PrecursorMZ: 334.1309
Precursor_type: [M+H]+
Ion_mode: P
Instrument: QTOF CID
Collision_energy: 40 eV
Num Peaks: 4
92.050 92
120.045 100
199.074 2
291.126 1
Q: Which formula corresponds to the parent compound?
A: C18H15N5O2
Q: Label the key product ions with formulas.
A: 92.050 C6H6N+
Q: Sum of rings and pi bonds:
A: 14
Q: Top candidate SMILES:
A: n1(-c2cccc(-c3noc(-c4ccc(C)nc4)n3)c2)c(C)c[nH]c1=O
Q: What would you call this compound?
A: 5-methyl-1-{3-[5-(6-methylpyridin-3-yl)-1,2,4-oxadiazol-3-yl]phenyl}-2,3-dihydro-1H-imidazol-2-one
